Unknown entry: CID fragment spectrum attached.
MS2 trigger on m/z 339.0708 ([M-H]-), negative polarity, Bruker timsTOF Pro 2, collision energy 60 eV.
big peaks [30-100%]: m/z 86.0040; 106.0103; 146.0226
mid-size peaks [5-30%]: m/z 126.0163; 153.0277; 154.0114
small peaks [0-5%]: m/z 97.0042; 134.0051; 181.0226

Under [M-H]-, neutral M equals 339.0708 + 1.0073 = 340.0781 Da.
Accurate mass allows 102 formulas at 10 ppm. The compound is C14H11F3N4O3 (-0.7 ppm, 10 rings plus double bonds).
Fragments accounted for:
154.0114 C7H2F2NO-, loss of C7H8FN3O2
146.0226 C6H3F3N-, loss of C8H7N3O3
126.0163 C6H2F2N-, loss of C8H8FN3O3
106.0103 C6HFN-, loss of C8H9F2N3O3
Match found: C14H11F3N4O3 / Fc1ccc(NC(=O)C(=O)NCc2nc(C3CC3)no2)c(F)c1F
